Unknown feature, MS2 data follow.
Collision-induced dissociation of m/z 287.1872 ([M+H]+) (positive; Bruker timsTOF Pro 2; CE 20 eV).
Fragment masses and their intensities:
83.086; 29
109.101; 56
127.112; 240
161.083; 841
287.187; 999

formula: C16H22N4O
smiles: CC(CC1CCOCC1)Nc1c[nH]nc1-c1ccccn1
